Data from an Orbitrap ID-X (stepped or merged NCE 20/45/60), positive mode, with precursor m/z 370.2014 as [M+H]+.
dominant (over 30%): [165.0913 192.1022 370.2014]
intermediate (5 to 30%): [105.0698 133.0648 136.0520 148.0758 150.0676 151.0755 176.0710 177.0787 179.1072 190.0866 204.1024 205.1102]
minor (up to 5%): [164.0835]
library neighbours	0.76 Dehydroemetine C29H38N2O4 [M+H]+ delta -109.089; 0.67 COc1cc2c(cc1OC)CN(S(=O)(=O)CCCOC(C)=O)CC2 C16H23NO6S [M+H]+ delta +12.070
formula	C22H27NO4
precursor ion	C22H28NO4+
fragments	205.1102 C12H15NO2+; 192.1022 C11H14NO2+; 190.0866 C11H12NO2+; 177.0787 C10H11NO2+; 176.0710 C10H10NO2+; 165.0913 C10H13O2+; 151.0755 C9H11O2+; 150.0676 C9H10O2+
name	Corydaline
smiles	COc1cc2c(cc1OC)C1C(C)c3ccc(OC)c(OC)c3CN1CC2
main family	Papaveraceae
